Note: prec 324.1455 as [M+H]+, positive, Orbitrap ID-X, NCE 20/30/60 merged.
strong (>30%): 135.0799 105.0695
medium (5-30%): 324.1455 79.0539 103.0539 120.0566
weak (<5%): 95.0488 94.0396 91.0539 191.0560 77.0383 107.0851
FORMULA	C17H17N5O2
SMILES	COc1ccccc1CCNC(=O)c1ccc(-n2cccn2)nn1
